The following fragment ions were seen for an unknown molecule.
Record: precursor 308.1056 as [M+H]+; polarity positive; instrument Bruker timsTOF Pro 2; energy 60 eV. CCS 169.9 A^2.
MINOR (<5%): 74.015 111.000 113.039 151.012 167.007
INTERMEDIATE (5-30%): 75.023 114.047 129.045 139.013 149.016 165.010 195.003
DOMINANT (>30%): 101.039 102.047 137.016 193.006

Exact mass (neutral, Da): 307.0975. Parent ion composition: C16H19ClNO3+. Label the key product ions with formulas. 193.006 C10H6ClO2+; 165.010 C9H6ClO+; 149.016 C9H6Cl+; 137.016 C8H6Cl+; 114.047 C9H6+; 102.047 C8H6+; 101.039 C8H5+. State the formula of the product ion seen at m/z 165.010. C9H6ClO+. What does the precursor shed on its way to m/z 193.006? C6H13NO. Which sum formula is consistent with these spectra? C16H18ClNO3. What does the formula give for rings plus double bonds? 8. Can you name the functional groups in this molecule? amide, benzene ring, morpholine, furan, aryl chloride. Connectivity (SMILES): Cc1c(C(=O)N2CC(C)OC(C)C2)oc2c(Cl)cccc12.
